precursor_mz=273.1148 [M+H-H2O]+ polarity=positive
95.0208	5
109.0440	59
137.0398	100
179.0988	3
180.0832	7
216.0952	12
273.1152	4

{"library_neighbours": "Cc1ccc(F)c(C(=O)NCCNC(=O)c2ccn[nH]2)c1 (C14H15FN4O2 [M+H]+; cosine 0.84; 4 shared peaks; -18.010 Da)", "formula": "C14H15FN4O2", "precursor_ion": "C14H14FN4O+", "smiles": "Cc1cc(F)ccc1C(=O)NCCNC(=O)c1ccn[nH]1", "instrument": "Bruker timsTOF Pro 2", "collision_energy": "20/40/60 eV combined", "ccs": "156.8"}
